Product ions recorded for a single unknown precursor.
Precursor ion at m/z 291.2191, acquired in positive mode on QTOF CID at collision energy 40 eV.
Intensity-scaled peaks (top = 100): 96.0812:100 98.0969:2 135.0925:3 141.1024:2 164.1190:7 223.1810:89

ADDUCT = [M+H]+
FORMULA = C16H26N4O
GROUPS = amide, tertiary amine, piperidine, imidazole
NAME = N-cyclohexyl-2-[2-(1H-imidazol-2-yl)piperidin-1-yl]acetamide
SMILES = C1CCCC(NC(=O)CN2CCCCC2c2ncc[nH]2)C1
